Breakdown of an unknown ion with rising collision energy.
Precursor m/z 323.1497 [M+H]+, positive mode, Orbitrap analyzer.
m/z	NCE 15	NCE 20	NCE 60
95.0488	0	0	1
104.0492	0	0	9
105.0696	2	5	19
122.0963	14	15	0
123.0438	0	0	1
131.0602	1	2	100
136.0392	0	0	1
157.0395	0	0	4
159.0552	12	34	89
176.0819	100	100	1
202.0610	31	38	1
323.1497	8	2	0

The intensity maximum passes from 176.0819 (C9H10N3O+) at low energy to 131.0602 (C8H7N2+) at high energy.
- Give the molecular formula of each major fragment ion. 202.0610 C10H8N3O2+; 176.0819 C9H10N3O+; 159.0552 C9H7N2O+; 131.0602 C8H7N2+; 122.0963 C8H12N+; 105.0696 C8H9+
- Neutral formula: C18H18N4O2
- Name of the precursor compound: 3-{[3-(furan-3-yl)pyrazin-2-yl]methyl}-1-(2-phenylethyl)urea
- Connectivity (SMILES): O=C(NCCc1ccccc1)NCc1nccnc1-c1ccoc1
